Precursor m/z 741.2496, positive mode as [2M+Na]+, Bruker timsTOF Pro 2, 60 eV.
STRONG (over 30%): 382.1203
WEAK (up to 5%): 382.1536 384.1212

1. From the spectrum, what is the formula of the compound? C18H21N3O3S
2. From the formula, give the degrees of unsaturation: 10
